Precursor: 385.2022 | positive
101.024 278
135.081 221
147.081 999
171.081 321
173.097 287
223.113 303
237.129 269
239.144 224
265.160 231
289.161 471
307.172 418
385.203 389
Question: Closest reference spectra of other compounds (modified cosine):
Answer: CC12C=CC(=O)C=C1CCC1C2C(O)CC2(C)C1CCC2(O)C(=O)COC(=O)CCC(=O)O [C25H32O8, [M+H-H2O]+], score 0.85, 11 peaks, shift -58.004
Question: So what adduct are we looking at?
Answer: [M+H-H2O]+
Question: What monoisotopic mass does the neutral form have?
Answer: 402.2042
Question: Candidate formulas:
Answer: C16H27F5N4O2 (+0.2 ppm), C16H36ClFN4S2 (+0.2 ppm), C16H30N6O4S (+1.4 ppm), C23H30O6 (+3.1 ppm), C9H24F6N10O (+4.0 ppm); 48 CHNOPSFCl formulas within 5 ppm
Question: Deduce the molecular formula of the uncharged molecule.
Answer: C23H30O6
Question: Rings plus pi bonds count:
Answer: 9
Question: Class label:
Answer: Steroids and steroid derivatives / Pregnane steroids
Question: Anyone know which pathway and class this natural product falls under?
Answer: Terpenoids; Steroids; Pregnane steroids
Question: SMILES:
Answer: CC(=O)OCC(=O)C1(O)CCC2C3CCC4=CC(=O)C=CC4(C)C3C(O)CC21C
Question: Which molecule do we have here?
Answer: prednisolone acetate
Question: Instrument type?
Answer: Orbitrap ID-X
Question: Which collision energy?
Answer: 20% (normalized)
